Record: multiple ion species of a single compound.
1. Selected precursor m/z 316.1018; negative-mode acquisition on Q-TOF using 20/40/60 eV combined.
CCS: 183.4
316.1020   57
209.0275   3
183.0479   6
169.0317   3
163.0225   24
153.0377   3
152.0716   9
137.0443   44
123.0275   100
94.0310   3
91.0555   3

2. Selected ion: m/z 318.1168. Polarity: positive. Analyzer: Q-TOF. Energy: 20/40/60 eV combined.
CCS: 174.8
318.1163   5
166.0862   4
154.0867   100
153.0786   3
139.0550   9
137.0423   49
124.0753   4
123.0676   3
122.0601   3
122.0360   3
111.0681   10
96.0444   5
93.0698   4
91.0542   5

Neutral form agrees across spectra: 317.1091 from 316.1018 as [M-H]-; 317.1095 from 318.1168 as [M+H]+.
{"formula": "C17H19NO3S", "fragments": "from the [M-H]- precursor, 163.0225 C9H7OS-, 153.0377 C8H9OS-, 152.0716 C8H10NO2-, 137.0443 C8H9S-, 123.0275 C7H7S-", "smiles": "COc1cc(NC(=O)CSc2ccc(C)cc2)cc(OC)c1"}
